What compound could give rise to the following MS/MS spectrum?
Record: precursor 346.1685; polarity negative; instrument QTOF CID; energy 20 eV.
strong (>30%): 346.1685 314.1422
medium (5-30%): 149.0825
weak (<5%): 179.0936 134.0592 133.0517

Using [M-H]-, the arithmetic 346.1685 + 1.0073 gives 347.1758 Da for M.
Mass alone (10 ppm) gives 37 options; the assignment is C17H22FN5O2, error +0.1 ppm, RDBE 9.
Explained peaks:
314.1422 C16H17FN5O-, loss of methanol (CH4O)
149.0825 C7H9N4-, loss of C10H12FNO2
134.0592 C8H8NO-, loss of C9H13FN4O
133.0517 C6H5N4-, loss of C11H16FNO2
These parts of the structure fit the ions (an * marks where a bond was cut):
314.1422 *C1CN(CC(=O)NCc2ccc(C)c(F)c2)CC1c1c[nH]nn1
149.0825 *CN1CC(*)C(c2c[nH]nn2)C1
133.0517 *C1CN(*)CC1c1c[nH]nn1
The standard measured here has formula C17H22FN5O2 and structure COC1CN(CC(=O)NCc2ccc(C)c(F)c2)CC1c1c[nH]nn1.
